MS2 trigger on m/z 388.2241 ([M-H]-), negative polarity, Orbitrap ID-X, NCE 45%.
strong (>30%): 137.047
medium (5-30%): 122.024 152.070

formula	C21H31N3O4
groups	methoxy; tertiary amine; urea; benzene ring; piperidine; pyrrolidine
smiles	COc1cccc(NC(=O)NC2CC3CCC(C2)N3C2CCOCC2)c1OC
